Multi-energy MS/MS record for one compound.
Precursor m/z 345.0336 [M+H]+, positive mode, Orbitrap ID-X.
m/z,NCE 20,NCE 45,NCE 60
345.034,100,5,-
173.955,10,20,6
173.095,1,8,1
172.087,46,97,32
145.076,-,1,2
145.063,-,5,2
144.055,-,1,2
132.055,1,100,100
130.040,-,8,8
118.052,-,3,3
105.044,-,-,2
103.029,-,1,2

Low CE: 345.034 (C15H14BrN4O+) most intense. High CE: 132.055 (C7H6N3+) most intense.
{"fragments": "173.955 C5H5BrNO+; 172.087 C10H10N3+; 132.055 C7H6N3+", "formula": "C15H13BrN4O", "smiles": "N#Cc1cc(N2CCC(Oc3ccncc3Br)C2)ccn1"}
